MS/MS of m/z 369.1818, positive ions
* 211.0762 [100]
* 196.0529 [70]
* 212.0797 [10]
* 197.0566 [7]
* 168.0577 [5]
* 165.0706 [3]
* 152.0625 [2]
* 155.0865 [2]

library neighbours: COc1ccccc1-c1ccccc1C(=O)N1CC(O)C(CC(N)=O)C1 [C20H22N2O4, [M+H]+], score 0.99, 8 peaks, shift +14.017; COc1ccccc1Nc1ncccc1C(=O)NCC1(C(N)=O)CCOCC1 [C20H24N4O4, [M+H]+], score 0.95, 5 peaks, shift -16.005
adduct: [M+H]+
formula: C21H24N2O4
smiles: CNC(=O)CC1CN(C(=O)c2ccccc2-c2ccccc2OC)CC1O
instrument: Bruker timsTOF Pro 2
collision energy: 40 eV
ccs: 185.3
